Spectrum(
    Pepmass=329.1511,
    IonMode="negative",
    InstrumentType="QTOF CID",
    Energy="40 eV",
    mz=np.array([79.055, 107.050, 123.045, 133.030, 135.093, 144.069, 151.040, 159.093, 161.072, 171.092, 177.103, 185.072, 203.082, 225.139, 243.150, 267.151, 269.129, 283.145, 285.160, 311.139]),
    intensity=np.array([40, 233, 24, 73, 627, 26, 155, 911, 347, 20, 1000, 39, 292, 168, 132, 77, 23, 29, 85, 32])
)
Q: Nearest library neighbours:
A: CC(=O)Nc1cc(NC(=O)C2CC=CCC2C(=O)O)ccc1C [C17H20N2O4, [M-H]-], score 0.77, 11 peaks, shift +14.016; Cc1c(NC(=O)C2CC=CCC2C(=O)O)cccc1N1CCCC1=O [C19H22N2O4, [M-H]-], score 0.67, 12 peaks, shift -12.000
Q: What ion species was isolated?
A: [M-H]-
Q: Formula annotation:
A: C18H22N2O4
Q: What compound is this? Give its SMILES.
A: CC(=O)Nc1c(C)ccc(NC(=O)C2CC=CCC2C(=O)O)c1C
